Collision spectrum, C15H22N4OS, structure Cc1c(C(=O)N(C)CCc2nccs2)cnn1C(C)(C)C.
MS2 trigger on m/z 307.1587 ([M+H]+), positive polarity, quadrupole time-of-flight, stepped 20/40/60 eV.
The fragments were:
Abundant (over 30%)	109.0401
Less abundant (5 to 30%)	112.0219 / 165.1029 / 307.1591
Low abundance (up to 5%)	140.0820 / 143.0643 / 196.1454 / 251.0970
